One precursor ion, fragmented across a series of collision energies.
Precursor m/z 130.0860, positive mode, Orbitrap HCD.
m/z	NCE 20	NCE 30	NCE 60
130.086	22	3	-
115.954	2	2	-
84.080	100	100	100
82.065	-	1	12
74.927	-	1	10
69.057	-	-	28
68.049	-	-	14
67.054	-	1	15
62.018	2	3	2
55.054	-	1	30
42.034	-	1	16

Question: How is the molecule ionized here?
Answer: [M+H]+
Question: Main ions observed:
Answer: 84.080 C5H10N+; 82.065 C5H8N+; 69.057 C4H7N+; 68.049 C4H6N+; 67.054 C5H7+; 55.054 C4H7+; 42.034 C2H4N+
Question: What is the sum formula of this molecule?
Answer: C6H11NO2
Question: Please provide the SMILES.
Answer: CC1CCNC1C(=O)O
